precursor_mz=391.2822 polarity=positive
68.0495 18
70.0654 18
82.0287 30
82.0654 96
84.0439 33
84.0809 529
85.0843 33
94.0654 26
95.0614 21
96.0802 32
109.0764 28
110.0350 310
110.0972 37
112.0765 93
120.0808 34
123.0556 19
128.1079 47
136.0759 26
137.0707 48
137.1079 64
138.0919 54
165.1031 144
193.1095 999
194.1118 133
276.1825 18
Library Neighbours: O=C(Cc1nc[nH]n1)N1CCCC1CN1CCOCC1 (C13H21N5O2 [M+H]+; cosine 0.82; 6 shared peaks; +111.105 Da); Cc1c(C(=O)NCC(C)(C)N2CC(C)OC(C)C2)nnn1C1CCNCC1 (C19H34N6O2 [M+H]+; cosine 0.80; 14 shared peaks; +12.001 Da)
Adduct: [M+H]+
Formula: C20H34N6O2
Rdbe: 7
Smiles: C(C1CCCN1C(=O)c1nnn(C2CCNCC2)c1C)N1CC(C)OC(C)C1
Instrument: Bruker timsTOF Pro 2
Collision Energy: 60 eV
Ccs: 202.8
